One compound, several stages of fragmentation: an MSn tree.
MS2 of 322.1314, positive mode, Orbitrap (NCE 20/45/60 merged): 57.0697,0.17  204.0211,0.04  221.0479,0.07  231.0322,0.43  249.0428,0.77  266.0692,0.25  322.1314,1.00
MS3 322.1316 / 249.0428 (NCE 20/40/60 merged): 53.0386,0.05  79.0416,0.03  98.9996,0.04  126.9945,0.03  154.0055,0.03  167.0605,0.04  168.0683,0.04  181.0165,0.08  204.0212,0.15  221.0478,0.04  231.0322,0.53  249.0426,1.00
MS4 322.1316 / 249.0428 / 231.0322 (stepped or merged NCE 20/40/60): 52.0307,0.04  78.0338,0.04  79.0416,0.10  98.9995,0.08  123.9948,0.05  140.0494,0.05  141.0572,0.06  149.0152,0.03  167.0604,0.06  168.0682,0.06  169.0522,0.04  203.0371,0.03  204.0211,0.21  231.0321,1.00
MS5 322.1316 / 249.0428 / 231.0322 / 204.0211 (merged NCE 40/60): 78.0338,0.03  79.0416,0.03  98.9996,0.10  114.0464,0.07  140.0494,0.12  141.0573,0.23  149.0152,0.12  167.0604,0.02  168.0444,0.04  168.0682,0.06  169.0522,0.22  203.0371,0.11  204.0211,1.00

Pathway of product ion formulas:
C16H21ClN3O2+, minus C4H11N gives C12H10ClN2O2+, minus H2O gives C12H8ClN2O+, minus CHN gives C11H7ClNO+
Question: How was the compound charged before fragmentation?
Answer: [M+H]+
Question: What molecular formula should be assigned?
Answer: C16H20ClN3O2
Question: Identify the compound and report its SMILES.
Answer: CC(C)(C)NC(=O)C1CCN(c2nc3ccc(Cl)cc3o2)C1
